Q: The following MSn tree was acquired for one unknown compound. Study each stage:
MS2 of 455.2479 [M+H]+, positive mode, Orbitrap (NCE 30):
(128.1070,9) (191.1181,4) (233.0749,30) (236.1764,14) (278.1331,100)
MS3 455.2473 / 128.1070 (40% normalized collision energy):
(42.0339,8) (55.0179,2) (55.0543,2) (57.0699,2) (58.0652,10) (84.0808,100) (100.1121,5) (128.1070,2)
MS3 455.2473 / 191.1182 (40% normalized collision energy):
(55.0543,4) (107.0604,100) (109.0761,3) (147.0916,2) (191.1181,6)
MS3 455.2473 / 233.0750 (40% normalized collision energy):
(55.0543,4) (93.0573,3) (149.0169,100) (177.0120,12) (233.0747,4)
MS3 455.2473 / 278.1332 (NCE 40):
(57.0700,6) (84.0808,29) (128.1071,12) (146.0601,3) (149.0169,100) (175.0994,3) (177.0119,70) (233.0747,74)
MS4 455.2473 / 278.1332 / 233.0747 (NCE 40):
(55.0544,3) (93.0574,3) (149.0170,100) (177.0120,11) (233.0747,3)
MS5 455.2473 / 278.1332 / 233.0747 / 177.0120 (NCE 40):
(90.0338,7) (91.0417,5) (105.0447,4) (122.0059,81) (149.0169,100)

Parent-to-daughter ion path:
C25H35N4O2S+, minus C18H21N3OS gives C7H14NO+
C25H35N4O2S+, minus C14H20N2OS gives C11H15N2O+
C25H35N4O2S+, minus C13H22N2O gives C12H13N2OS+
C25H35N4O2S+, minus C11H15NO gives C14H20N3OS+, minus C2H7N gives C12H13N2OS+, minus C4H8 gives C8H5N2OS+
Formula	C25H34N4O2S
Smiles	CN(C)CCCCC(=O)Nc1ccc(NC(=S)NC(=O)c2ccc(C(C)(C)C)cc2)cc1
Name	Tenovin-6
